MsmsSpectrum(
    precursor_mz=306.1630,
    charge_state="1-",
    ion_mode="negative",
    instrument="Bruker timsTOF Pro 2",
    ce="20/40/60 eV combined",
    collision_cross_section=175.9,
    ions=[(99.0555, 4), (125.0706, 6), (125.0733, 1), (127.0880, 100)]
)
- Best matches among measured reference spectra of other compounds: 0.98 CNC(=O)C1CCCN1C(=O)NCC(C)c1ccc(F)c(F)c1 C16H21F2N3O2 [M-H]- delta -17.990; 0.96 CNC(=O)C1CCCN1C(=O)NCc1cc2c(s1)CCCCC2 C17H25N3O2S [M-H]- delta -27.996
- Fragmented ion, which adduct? [M-H]-
- Identify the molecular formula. C16H22FN3O2
- Product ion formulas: 127.0880 C6H11N2O-, 125.0706 C6H9N2O-, 99.0555 C4H7N2O-
- Resolved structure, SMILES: CNC(=O)C1CCCN1C(=O)NCCCc1cccc(F)c1
